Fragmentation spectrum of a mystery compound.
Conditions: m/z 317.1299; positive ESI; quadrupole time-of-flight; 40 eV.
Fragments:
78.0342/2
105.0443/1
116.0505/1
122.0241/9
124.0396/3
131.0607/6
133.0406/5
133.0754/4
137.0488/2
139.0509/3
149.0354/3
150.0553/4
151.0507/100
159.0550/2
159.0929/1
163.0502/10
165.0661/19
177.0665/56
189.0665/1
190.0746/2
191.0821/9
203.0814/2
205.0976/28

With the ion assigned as [M+H]+, the free molecule has mass 317.1299 - 1.0073 = 316.1226.
Accurate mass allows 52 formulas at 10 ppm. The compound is C17H17FN2O3 (+1.0 ppm, 10 rings plus double bonds).
Fragment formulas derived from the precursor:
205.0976 C11H13N2O2+, loss of C6H5FO
165.0661 C8H9N2O2+, loss of C9H9FO
163.0502 C8H7N2O2+, loss of C9H11FO
151.0507 C7H7N2O2+, loss of C10H11FO
150.0553 C8H8NO2+, loss of C9H10FNO
133.0754 C8H9N2+, loss of C9H9FO3
131.0607 C8H7N2+, loss of C9H11FO3
124.0396 C6H6NO2+, loss of C11H12FNO
122.0241 C6H4NO2+, loss of C11H14FNO
Product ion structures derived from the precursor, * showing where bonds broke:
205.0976 *C1CCN(c2ccc(C(=O)O)cn2)CC1
124.0396 *c1ccc(C(=O)O)cn1
122.0241 *c1ccc(C(=O)O)cn1
Conclusion: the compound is O=C(O)c1ccc(N2CCC(Oc3cccc(F)c3)CC2)nc1, formula C17H17FN2O3.
